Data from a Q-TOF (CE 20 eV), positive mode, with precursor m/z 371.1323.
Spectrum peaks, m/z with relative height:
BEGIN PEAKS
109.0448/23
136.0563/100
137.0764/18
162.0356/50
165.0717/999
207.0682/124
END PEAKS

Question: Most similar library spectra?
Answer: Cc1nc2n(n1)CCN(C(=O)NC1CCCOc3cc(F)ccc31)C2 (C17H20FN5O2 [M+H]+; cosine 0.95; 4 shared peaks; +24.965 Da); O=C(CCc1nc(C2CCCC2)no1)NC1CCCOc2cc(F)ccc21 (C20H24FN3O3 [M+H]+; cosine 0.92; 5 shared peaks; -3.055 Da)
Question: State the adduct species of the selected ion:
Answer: [M+H]+
Question: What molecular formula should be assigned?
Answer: C19H16F2N4O2
Question: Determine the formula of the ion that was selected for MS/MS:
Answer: C19H17F2N4O2+
Question: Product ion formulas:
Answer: 207.0682 C9H8FN4O+
Question: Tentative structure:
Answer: O=C(NC1CCCOc2cc(F)ccc21)c1cn(-c2ccc(F)cc2)nn1
